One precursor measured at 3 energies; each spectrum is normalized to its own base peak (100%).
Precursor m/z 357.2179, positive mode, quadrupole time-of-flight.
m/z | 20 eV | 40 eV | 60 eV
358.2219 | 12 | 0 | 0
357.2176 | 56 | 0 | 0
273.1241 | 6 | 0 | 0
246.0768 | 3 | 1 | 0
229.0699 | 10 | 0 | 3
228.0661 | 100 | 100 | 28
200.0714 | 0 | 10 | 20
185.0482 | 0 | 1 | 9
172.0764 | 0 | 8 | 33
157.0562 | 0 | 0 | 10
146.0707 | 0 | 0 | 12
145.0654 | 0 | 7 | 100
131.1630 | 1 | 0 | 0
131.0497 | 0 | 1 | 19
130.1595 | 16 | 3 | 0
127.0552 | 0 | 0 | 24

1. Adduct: [M+H]+
2. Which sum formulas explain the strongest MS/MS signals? 228.0661 C13H10NO3+; 200.0714 C12H10NO2+; 172.0764 C11H10NO+; 130.1595 C8H20N+
3. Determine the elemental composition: C21H28N2O3
4. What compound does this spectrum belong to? N-ethyl-N-(2-ethylbutyl)-5-(4-hydroxyphenyl)-6-methyl-2-oxo-1,2-dihydropyridine-3-carboxamide
5. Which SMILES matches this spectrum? CCC(CC)CN(CC)C(=O)c1cc(-c2ccc(O)cc2)c(C)[nH]c1=O
